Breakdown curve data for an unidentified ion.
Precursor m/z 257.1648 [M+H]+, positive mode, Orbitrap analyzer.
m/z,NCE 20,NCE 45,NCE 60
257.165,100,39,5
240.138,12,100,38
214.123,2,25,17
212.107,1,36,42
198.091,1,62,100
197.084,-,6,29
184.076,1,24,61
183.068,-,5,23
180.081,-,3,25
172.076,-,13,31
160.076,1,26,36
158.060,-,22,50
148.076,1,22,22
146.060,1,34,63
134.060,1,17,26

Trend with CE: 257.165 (C16H21N2O+) dominant early, 198.091 (C13H12NO+) dominant late.
Q: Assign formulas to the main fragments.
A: 240.138 C16H18NO+, 214.123 C14H16NO+, 212.107 C14H14NO+, 198.091 C13H12NO+, 197.084 C13H11NO+, 184.076 C12H10NO+, 183.068 C12H9NO+, 180.081 C13H10N+
Q: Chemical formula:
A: C16H20N2O
Q: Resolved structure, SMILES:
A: CC1=CC2Cc3[nH]c(=O)ccc3C3(C1)NCCCC23
Q: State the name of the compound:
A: huperzine b
